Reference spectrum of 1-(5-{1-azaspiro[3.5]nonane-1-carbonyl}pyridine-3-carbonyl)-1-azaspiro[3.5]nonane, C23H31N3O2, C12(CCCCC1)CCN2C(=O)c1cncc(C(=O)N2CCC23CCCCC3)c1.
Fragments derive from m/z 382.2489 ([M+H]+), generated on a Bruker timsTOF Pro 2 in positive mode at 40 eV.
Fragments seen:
LARGE, >30%: m/z 190.0619 [C9H8N3O2+]; 286.1558 [C16H20N3O2+]
MEDIUM, 5-30%: m/z 107.0860 [C8H11+]; 109.1015 [C8H13+]; 149.0348 [C7H5N2O2+]; 161.0352 [C8H5N2O2+]; 163.0505 [C8H7N2O2+]; 257.1292 [C15H17N2O2+]; 382.2498 [C23H32N3O2+]
SMALL, <5%: m/z 67.0544 [C5H7+]; 124.1129 [C8H14N+]; 136.0398 [C7H6NO2+]; 166.0610; 178.0621 [C8H8N3O2+]; 228.1018 [C14H14NO2+]; 259.1441 [C15H19N2O2+]
CCS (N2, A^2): 207.5
